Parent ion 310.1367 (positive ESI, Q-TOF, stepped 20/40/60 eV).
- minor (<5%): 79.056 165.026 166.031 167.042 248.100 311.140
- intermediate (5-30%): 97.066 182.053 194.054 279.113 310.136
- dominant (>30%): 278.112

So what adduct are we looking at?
[M+H]+
Formula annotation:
C15H17F2N3O2
What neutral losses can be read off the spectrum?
CH4O (methanol) to 278.112
Proposed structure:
COC1(CNc2ncnc3cc(F)c(F)cc23)CCOCC1
